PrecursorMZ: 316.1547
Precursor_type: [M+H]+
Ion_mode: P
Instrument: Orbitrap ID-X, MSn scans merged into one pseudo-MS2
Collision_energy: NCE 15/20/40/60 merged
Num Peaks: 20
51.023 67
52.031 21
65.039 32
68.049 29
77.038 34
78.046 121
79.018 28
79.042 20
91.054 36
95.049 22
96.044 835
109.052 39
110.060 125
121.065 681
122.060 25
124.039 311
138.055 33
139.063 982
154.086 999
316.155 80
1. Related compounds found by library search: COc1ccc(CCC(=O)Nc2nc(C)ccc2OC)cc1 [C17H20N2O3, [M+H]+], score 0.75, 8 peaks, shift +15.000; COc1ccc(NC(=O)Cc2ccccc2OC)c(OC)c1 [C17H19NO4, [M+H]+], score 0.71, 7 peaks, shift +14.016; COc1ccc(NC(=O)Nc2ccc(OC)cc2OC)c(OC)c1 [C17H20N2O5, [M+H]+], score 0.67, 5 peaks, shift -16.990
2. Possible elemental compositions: C18H21NO4 (+1.2 ppm), C8H19F2N7O4 (+2.4 ppm), C15H22FNO5 (-2.5 ppm), C10H25N3O6S (+3.2 ppm); 16 CHNOPSFCl formulas within 5 ppm
3. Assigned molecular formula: C18H21NO4
4. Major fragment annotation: 154.086 C8H12NO2+, 139.063 C7H9NO2+, 121.065 C8H9O+
5. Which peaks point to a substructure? 121.065 = methoxybenzyl; 91.054 = benzyl/tropylium; 77.038 = phenyl
6. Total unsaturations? 9
7. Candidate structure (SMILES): COc1ccc(CCC(=O)Nc2cc(OC)ccc2OC)cc1
8. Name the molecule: N-(2,5-dimethoxyphenyl)-3-(4-methoxyphenyl)propanamide
